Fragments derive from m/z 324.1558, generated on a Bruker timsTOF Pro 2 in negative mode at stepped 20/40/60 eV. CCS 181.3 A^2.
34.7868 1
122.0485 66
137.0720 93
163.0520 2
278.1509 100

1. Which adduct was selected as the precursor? [M+HCOO]-
2. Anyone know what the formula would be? C14H21N3O3
3. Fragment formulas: 278.1509 C14H20N3O3-; 137.0720 C7H9N2O-; 122.0485 C6H6N2O-
4. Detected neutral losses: CH2O2 (formic acid from the adduct) to 278.1509
5. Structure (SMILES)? Cc1cc(=O)n(C)cc1NC(=O)NC(C)C1CCCO1
6. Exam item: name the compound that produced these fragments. 1-(1,4-dimethyl-6-oxo-1,6-dihydropyridin-3-yl)-3-[1-(oxolan-2-yl)ethyl]urea
